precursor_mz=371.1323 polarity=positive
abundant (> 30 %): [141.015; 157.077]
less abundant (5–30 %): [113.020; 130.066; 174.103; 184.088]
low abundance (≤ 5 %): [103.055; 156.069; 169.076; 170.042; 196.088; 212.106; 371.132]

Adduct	[M+H]+
Candidate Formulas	C19H16F2N4O2 (+2.4 ppm), C11H20F6N4OS (-3.2 ppm), C15H12F2N10 (+9.7 ppm); 119 CHNOPSFCl formulas within 10 ppm
Formula	C19H16F2N4O2
Precursor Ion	C19H17F2N4O2+
Smiles	O=C(CNC(=O)c1ccc(F)c(F)c1)NCc1ccccc1-n1ccnc1
Instrument	Bruker timsTOF Pro 2
Collision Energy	40 eV
Ccs	182.7
